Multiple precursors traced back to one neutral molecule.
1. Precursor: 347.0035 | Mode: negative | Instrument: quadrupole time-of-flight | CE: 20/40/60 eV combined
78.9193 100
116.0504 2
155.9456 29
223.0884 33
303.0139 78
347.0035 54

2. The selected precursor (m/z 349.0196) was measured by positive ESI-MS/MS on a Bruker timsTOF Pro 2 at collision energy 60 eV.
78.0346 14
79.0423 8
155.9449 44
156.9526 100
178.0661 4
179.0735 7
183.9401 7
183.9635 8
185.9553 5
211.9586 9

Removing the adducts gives 348.0108 from 347.0035 as [M-H]-; 348.0123 from 349.0196 as [M+H]+.
Formula: C15H13BrN2O3
Fragments: from the [M-H]- precursor, 303.0139 C14H12BrN2O-, 223.0884 C14H11N2O-, 155.9456 C5H3BrN-, 78.9193 Br-
Smiles: C(Cc1ccccc1)(NC(=O)c1cncc(Br)c1)C(=O)O
